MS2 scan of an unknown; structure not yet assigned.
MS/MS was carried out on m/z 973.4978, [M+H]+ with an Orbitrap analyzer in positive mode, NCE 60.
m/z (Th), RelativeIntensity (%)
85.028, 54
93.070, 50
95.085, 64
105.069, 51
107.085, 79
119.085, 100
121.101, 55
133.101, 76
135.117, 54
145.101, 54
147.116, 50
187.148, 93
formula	C48H76O20
rdbe	11
class	Lipids and lipid-like molecules > Steroids and steroid derivatives
np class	Terpenoids / Triterpenoids / Lupane triterpenoids
name	Isochiisanoside
smiles	C=C(C)C1CCC2(C(=O)OC3OC(COC4OC(CO)C(OC5OC(C)C(O)C(O)C5O)C(O)C4O)C(O)C(O)C3O)CCC3(C)C(CC(O)C4C5(C)C(CC(=O)O)OC(C)(C)C5CCC43C)C12
reported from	Eleutherococcus divaricatus, Eleutherococcus sessiliflorus, among others
